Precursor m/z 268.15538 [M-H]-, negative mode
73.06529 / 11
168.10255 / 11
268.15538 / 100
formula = C14H23NO4
precursor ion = C14H22NO4-
fragments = 168.10255 C9H14NO2-, 73.06529 C4H9O-
groups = carboxylic acid; carbamate; piperidine
smiles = C=CCC1(C(=O)O)CCN(C(=O)OC(C)(C)C)CC1
instrument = Orbitrap ID-X
collision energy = NCE 20
